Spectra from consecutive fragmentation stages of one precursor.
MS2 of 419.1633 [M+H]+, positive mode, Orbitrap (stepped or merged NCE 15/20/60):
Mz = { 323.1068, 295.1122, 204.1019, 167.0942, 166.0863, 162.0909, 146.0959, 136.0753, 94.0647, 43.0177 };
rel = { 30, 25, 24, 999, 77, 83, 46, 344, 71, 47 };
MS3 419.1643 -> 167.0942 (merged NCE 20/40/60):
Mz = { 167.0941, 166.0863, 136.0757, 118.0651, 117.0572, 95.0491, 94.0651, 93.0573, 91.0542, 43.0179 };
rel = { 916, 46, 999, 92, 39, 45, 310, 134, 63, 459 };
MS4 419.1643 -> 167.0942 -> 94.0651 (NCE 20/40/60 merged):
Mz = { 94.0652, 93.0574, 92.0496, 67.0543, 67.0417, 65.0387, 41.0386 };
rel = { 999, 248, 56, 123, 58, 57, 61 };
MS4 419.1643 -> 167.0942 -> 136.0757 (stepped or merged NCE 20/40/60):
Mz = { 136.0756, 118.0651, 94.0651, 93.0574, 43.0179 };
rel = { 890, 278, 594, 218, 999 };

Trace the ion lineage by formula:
C21H27N2O5S+ -(C12H14NO3S)-> C9H13NO2+ -(C3H5O2)-> C6H8N+
C21H27N2O5S+ -(C12H14NO3S)-> C9H13NO2+ -(CH3O)-> C8H10NO+
{"formula": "C21H26N2O5S", "smiles": "CC(=O)N1CCc2ccc(S(=O)(=O)N3CCOCC3c3ccc(C)o3)cc2CC1"}
